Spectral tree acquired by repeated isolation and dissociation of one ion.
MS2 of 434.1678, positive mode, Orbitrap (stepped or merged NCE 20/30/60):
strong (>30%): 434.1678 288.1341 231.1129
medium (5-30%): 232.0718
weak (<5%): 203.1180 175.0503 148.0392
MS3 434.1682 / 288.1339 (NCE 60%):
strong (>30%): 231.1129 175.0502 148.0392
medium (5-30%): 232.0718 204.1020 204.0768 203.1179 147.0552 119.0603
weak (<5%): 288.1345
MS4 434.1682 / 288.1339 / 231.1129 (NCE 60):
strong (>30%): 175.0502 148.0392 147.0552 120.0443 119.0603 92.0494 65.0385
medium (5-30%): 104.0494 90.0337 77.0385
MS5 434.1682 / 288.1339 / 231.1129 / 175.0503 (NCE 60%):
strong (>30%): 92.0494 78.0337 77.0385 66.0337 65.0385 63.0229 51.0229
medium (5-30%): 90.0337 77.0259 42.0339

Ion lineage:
C22H23F3N3O3+, minus C7H5F3 gives C15H18N3O3+, minus C2H3NO gives C13H15N2O2+, minus C4H8 gives C9H7N2O2+
Precursor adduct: [M+H]+
Molecular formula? C22H22F3N3O3
What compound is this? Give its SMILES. Cn1c2c(c(=O)n(C)c1=O)C(c1ccc(C(F)(F)F)cc1)C1=C(CC(C)(C)CC1=O)N2
